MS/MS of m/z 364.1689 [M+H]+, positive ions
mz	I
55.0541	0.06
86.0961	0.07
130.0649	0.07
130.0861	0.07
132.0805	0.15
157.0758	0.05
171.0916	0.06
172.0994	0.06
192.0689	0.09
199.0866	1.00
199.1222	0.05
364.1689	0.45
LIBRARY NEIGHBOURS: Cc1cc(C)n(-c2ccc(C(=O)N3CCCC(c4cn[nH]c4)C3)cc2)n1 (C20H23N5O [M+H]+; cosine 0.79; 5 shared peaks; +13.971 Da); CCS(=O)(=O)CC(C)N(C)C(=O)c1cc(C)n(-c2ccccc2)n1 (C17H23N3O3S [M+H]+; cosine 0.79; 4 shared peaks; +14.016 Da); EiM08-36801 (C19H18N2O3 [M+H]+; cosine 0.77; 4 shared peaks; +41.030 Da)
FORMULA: C18H25N3O3S
FRAGMENTS: 199.0866 C12H11N2O+; 192.0689 C7H14NO3S+; 172.0994 C11H12N2+; 171.0916 C11H11N2+; 86.0961 C5H12N+
GROUPS: amide; sulfone; benzene ring; pyrazole
SMILES: Cc1ccccc1-n1ncc(C(=O)N(C)CC(C)(C)S(C)(=O)=O)c1C
INSTRUMENT: Orbitrap ID-X
COLLISION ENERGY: stepped or merged NCE 15/20/30/60
